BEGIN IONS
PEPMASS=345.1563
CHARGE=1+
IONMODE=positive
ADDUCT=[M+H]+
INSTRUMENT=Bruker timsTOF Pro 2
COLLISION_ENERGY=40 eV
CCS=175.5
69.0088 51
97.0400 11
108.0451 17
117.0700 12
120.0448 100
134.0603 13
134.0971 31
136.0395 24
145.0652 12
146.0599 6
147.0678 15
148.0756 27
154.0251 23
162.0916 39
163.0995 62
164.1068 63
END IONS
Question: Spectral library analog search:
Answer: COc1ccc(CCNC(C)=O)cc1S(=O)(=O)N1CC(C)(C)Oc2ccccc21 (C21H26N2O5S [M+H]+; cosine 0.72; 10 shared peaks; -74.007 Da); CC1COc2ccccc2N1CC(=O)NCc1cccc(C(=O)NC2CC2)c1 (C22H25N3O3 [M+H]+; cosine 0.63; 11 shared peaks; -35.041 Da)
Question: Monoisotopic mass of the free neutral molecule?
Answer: 344.1485
Question: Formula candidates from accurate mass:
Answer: C17H20N4O4 (+1.7 ppm), C13H25FO9 (+2.2 ppm), C11H29N4O2PS2 (+6.0 ppm), C13H16N10O2 (+9.5 ppm); 61 CHNOPSFCl formulas within 10 ppm
Question: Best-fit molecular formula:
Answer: C17H20N4O4
Question: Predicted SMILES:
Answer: CCn1nc(C)c([N+](=O)[O-])c1C(=O)N1CC(C)(C)Oc2ccccc21
